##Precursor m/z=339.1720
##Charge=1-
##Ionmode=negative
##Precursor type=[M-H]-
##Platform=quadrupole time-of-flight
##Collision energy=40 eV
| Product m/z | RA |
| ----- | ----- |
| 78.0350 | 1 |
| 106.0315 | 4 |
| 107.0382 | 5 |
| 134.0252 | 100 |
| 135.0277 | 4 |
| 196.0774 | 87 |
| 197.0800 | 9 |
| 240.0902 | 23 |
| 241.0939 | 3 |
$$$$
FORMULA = C20H24N2O3
GROUPS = amide; benzene ring; pyridine
SMILES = O=C(CCc1cccnc1)Nc1ccc(OCC2CCOCC2)cc1
NAME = N-{4-[(oxan-4-yl)methoxy]phenyl}-3-(pyridin-3-yl)propanamide
